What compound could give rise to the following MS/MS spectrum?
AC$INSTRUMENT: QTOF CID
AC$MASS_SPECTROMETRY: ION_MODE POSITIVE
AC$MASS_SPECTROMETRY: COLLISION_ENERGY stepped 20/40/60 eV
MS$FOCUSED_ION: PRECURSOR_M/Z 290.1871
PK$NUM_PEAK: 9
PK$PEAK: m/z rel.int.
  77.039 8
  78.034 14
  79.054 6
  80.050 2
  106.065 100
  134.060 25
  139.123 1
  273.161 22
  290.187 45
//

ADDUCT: [M+H]+
NEUTRAL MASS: 289.1790
PRECURSOR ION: C16H24N3O2+
FRAGMENTS: 273.161 C16H21N2O2+, 134.060 C8H8NO+, 106.065 C7H8N+, 79.054 C6H7+, 78.034 C5H4N+, 77.039 C6H5+
NEUTRAL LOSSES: H3N (ammonia) to 273.161
FORMULA: C16H23N3O2
RDBE: 7
GROUPS: amide; pyridine
SMILES: c1(C(=O)N2CCCC(CC(N)=O)CC2)ncccc1CC
